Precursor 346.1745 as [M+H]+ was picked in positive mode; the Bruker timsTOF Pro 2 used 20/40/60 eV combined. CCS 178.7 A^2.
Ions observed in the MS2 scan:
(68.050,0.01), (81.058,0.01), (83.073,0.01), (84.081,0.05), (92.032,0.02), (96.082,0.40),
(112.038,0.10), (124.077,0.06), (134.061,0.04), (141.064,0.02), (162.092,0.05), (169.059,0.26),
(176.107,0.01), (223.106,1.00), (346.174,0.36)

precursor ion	C16H23F3N3O2+
fragments	223.106 C9H14F3N2O+; 169.059 C5H8F3N2O+; 112.038 C3H5F3N+; 96.082 C6H10N+; 84.081 C5H10N+
diagnostic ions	84.081 = tetrahydropyridinium (piperidine type)
formula	C16H22F3N3O2
smiles	COc1cccc(NC2CCN(CC(=O)NCC(F)(F)F)CC2)c1
